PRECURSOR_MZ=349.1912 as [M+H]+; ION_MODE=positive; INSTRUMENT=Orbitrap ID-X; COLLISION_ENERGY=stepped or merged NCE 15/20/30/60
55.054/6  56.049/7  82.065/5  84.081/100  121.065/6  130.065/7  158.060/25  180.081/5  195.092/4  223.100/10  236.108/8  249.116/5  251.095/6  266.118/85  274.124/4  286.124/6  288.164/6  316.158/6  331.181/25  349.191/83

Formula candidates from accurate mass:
C13H26FN6O2P (+0.1 ppm), C22H24N2O2 (+0.4 ppm), C9H23F3N8O3 (-1.7 ppm), C17H24F4N2O (+4.2 ppm), C12H25FN8OS (-4.8 ppm); 22 CHNOPSFCl formulas within 5 ppm
Deduce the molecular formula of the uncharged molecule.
C22H24N2O2
Which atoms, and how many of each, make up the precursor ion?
C22H25N2O2+
Characteristic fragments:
84.081 = tetrahydropyridinium (piperidine type)
Putative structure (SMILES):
c1cc(-c2cc(C(O)C3CCCCN3)c3ccccc3n2)ccc1OC
